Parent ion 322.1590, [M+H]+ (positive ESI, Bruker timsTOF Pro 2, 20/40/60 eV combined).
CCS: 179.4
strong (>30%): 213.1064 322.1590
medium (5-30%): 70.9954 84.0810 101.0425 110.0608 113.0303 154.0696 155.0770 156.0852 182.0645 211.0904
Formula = C16H23N3O2S
Name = 2-butyl-N-[(3,5-dimethyl-1,2-oxazol-4-yl)methyl]-N,4-dimethyl-1,3-thiazole-5-carboxamide
Smiles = CCCCc1nc(C)c(C(=O)N(C)Cc2c(C)noc2C)s1
